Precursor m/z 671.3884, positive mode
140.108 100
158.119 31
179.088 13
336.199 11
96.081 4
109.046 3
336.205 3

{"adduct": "[2M+H]+", "neutral_mass": "335.1897", "formula": "C19H26FNO3", "fragments": "158.119 C8H16NO2+; 140.108 C8H14NO+; 96.081 C6H10N+", "smiles": "CC(CC(=O)N1CCCC(CCC(=O)O)C1)Cc1cccc(F)c1", "instrument": "Bruker timsTOF Pro 2", "collision_energy": "60 eV", "ccs": "242.4"}
